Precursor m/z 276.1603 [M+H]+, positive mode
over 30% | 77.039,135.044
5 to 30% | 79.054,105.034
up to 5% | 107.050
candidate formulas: C16H21NO3 (+3.2 ppm), C11H22ClN5O (+6.3 ppm), C11H21F4NO2 (+7.9 ppm); 11 CHNOPSFCl formulas within 10 ppm
formula: C16H21NO3
fragments: 135.044 C8H7O2+; 105.034 C7H5O+; 79.054 C6H7+; 77.039 C6H5+
diagnostic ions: 135.044 = methylenedioxybenzyl or methoxybenzoyl; 77.039 = phenyl
name: N-[(1,3-dioxaindan-5-yl)methyl]-7,7-dimethyl-2-oxabicyclo[3.2.0]heptan-6-amine
smiles: N(Cc1ccc2c(c1)OCO2)C1C2CCOC2C1(C)C
instrument: Bruker timsTOF Pro 2
collision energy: 60 eV
ccs: 166.1
